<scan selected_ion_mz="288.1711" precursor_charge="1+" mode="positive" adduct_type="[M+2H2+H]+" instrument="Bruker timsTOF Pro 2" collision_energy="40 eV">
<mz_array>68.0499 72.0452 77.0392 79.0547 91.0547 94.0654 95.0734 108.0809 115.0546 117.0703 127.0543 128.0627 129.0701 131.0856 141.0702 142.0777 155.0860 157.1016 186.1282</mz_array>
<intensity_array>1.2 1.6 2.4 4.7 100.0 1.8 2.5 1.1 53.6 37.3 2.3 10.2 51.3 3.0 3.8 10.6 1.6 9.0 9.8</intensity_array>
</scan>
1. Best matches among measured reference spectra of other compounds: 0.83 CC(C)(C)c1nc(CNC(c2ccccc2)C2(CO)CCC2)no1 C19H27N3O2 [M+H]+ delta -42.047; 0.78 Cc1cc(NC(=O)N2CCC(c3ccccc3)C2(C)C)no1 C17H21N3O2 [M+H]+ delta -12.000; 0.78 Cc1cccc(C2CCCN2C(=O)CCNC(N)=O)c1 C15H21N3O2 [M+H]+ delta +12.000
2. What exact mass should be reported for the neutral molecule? 283.1321
3. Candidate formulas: C7H19FN7O2P (+1.2 ppm), C16H17N3O2 (+1.6 ppm), C8H21N5O4S (+3.9 ppm), C9H14FN9O (+7.0 ppm), C11H23FNO4P (-8.3 ppm); 21 CHNOPSFCl formulas within 10 ppm
4. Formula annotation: C16H17N3O2
5. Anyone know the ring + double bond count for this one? 10
6. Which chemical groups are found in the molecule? amide; benzene ring
7. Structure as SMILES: NC(=O)c1c[nH]c(C(=O)N2CCc3ccccc3CC2)c1
